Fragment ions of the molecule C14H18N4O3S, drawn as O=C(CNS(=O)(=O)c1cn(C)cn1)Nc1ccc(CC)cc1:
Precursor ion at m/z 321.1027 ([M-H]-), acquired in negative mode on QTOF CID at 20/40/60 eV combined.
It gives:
"m/z (Th)","Abundance (%)","Ion"
"77.9656","14","NO2S-"
"81.0459","10","C4H5N2-"
"120.0823","28","C8H10N-"
"145.0082","10","C4H5N2O2S-"
"160.0188","43","C4H6N3O2S-"
"175.0873","5","C10H11N2O-"
"321.1038","100","C14H17N4O3S-"
